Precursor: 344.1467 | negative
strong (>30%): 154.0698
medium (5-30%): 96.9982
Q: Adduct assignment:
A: [M-H]-
Q: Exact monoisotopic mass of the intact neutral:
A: 345.1545
Q: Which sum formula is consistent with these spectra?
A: C15H27N3O2S2
Q: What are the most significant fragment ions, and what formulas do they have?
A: 154.0698 C8H12NS-, 96.9982 C4H3NS-
Q: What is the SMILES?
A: CC1CCCN(S(=O)(=O)NCCc2nc(C(C)(C)C)cs2)C1
Q: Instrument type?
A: Bruker timsTOF Pro 2
Q: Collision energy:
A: 40 eV
Q: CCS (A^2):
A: 190.8
